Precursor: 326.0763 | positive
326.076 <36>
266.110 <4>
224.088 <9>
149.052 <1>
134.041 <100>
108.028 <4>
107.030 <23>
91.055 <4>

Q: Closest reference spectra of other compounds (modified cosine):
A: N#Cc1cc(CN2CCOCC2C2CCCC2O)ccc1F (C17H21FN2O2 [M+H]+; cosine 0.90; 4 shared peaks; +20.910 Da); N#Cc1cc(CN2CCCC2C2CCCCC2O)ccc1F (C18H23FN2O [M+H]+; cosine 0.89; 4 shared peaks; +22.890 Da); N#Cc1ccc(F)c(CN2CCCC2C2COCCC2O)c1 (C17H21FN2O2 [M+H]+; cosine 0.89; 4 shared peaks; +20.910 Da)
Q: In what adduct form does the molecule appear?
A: [M+H]+
Q: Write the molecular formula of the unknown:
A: C17H12FN3OS
Q: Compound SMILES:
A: c1cc(C#N)cc(CSc2nnc(Cc3ccccc3)o2)c1F
Q: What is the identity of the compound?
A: 3-{[(5-benzyl-1,3,4-oxadiazol-2-yl)sulfanyl]methyl}-4-fluorobenzonitrile
Q: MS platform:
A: Bruker timsTOF Pro 2
Q: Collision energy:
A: stepped 20/40/60 eV
Q: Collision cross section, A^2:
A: 176.9
